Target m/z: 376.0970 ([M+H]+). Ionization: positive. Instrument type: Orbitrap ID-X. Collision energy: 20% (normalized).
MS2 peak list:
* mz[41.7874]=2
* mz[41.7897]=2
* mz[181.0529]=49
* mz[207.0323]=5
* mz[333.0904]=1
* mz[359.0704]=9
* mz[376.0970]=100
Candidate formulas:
C13H20ClF2NO7 (+0.2 ppm), C17H15ClFN5O2 (-0.3 ppm), C13H13F4N7S (+2.1 ppm); 61 CHNOPSFCl formulas within 5 ppm
Which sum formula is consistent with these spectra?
C17H15ClFN5O2
Formula, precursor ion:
C17H16ClFN5O2+
Annotated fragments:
359.0704 C17H13ClFN4O2+, 207.0323 C10H8ClN2O+, 181.0529 C9H10ClN2+
Q: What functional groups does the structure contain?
amide; urea; benzene ring; pyridine; imidazole; aryl fluoride; aryl chloride
Predicted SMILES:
CCc1nc2ccc(Cl)cn2c1C(=O)Nc1ccc(F)c(NC(N)=O)c1
